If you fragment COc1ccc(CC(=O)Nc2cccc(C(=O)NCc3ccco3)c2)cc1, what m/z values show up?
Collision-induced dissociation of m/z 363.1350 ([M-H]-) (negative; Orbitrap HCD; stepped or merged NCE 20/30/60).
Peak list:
strong (>30%): 241.0608 363.1340
medium (5-30%): 41.9980 92.0499 106.0417 215.0816
weak (<5%): 147.0443 161.0348
